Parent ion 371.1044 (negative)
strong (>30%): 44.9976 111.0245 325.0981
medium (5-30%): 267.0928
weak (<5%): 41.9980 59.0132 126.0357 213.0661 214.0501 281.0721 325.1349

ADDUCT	[M+HCOO]-
NEUTRAL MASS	326.1067
CANDIDATE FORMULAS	C15H20Cl2N4 (-0.9 ppm), C18H15FN2O3 (-1.5 ppm), C10H17ClF2N6O2 (-2.3 ppm), C12H20ClF5O2 (-3.1 ppm), C15H16F2N2O4 (-5.0 ppm); 34 CHNOPSFCl formulas within 5 ppm
FORMULA	C18H15FN2O3
FRAGMENTS	325.0981 C18H14FN2O3-, 214.0501 C12H8NO3-, 213.0661 C12H9N2O2-
SMILES	O=C(COc1ccc(F)cc1)NCc1ccnc(-c2ccco2)c1
INSTRUMENT	Orbitrap ID-X
COLLISION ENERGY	NCE 20%
